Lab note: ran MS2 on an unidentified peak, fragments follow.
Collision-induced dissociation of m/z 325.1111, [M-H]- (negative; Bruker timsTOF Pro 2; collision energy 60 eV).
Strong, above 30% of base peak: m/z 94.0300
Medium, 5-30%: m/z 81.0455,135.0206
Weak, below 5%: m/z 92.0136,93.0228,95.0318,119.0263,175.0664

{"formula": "C17H15FN4O2", "smiles": "Cc1nccn1-c1ccc(F)cc1CNC(=O)c1ccc(O)nc1"}
